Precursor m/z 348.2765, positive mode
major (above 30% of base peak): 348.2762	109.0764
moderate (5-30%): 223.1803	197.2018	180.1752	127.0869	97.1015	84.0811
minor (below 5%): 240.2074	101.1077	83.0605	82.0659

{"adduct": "[M+H]+", "formula": "C19H33N5O", "fragments": "223.1803 C13H23N2O+, 109.0764 C6H9N2+, 84.0811 C5H10N+", "groups": "tertiary amine, urea, piperidine, pyrazole", "smiles": "CC1CCC(N2CCC(NC(=O)NC(C)c3cnn(C)c3)CC2)CC1", "instrument": "Bruker timsTOF Pro 2", "collision_energy": "20/40/60 eV combined", "ccs": "189.5"}
